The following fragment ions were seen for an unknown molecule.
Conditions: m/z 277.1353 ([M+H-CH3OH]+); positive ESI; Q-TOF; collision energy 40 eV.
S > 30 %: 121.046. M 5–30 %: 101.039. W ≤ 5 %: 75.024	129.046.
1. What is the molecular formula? C16H21FN2O3
2. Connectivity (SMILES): COC(C)(C(=O)N1CCCN(C)C(=O)C1)c1ccccc1F
